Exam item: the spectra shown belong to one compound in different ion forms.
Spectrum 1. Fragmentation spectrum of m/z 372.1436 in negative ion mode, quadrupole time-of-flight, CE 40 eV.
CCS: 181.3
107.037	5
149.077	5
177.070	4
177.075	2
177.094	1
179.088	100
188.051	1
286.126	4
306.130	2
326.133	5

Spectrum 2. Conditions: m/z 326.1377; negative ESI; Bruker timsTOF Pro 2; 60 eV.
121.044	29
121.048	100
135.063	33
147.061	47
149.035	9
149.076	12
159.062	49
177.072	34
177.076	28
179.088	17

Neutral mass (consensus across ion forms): 327.1454 from 372.1436 as [M+HCOO]-; 327.1450 from 326.1377 as [M-H]-
What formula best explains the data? C17H20F3NO2. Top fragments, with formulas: from the [M-H]- precursor, 179.088 C11H12FO-, 177.072 C11H10FO-, 159.062 C11H8F-, 147.061 C10H8F-, 121.048 C5H7F2O-. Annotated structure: O=C(NCC1(c2cccc(F)c2)CCOCC1)C1CC1C(F)F.
